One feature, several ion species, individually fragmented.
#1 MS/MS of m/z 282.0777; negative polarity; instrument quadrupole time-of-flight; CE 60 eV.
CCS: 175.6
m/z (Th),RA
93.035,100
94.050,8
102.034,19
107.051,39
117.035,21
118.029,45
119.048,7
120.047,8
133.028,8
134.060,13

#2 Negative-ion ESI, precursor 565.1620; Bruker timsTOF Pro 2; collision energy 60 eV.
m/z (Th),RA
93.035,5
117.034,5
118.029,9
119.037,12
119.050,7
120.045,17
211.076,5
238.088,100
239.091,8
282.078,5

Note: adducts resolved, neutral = 283.0850 from 282.0777 as [M-H]-, 283.0846 from 565.1620 as [2M-H]-.
{"formula": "C16H13NO4", "fragments": "from the [M-H]- precursor, 118.029 C7H4NO-, 117.035 C8H5O-, 107.051 C7H7O-, 102.034 C7H4N-, 93.035 C6H5O-", "smiles": "O=C(O)c1cccc(C(=O)NC2COc3ccccc32)c1"}
